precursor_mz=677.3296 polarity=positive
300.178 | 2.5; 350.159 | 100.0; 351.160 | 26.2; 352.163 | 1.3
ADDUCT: [2M+Na]+
FORMULA: C17H21N5O2
INSTRUMENT: Bruker timsTOF Pro 2
COLLISION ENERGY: 20 eV
CCS: 252.2
